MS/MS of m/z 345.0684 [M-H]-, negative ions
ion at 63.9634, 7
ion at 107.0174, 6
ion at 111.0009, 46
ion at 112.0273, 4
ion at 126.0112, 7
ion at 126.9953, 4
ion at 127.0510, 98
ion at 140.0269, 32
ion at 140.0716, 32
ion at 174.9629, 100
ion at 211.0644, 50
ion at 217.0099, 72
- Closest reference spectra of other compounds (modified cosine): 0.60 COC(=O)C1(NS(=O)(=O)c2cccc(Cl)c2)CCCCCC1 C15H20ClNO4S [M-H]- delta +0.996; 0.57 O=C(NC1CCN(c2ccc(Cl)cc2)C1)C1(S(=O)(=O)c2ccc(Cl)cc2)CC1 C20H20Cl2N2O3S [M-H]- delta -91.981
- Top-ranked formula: C14H19ClN2O4S
- Resolved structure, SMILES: CNC(=O)C(C)NC(=O)C(C)(C)S(=O)(=O)c1ccc(Cl)cc1
- What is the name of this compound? 2-(4-chlorobenzenesulfonyl)-2-methyl-N-[(1R)-1-(methylcarbamoyl)ethyl]propanamide
- MS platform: Bruker timsTOF Pro 2
- Which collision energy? 20/40/60 eV combined
- Collision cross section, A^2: 173.8
